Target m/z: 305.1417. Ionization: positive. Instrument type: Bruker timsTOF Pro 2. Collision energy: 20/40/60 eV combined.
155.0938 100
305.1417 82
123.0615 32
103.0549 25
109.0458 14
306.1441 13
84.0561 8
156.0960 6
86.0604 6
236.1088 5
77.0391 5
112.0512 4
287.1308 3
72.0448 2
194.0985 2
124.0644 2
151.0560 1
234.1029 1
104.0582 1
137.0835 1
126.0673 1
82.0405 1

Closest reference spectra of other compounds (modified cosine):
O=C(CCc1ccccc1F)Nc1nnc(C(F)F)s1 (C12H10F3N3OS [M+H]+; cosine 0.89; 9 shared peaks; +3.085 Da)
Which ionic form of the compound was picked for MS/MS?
[M+H]+
Formulas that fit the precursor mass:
C15H17FN4O2 (+2.9 ppm), C15H20N4OS (-4.5 ppm), C12H21FN4O2S (-8.2 ppm); 34 CHNOPSFCl formulas within 10 ppm
Proposed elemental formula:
C15H17FN4O2
Mass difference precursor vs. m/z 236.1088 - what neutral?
C2H3N3
Indicative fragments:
109.0458 = fluorobenzyl, 77.0391 = phenyl
Suggested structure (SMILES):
O=C(CCc1ccccc1F)N1CCOC(c2nc[nH]n2)C1
